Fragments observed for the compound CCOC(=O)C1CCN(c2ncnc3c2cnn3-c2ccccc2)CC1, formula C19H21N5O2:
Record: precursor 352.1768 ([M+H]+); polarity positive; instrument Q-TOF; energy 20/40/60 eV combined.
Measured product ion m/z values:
197.0825   0.05
224.0938   0.22
250.1093   0.06
278.1402   0.11
324.1459   0.53
352.1774   1.00
CCS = 188.2
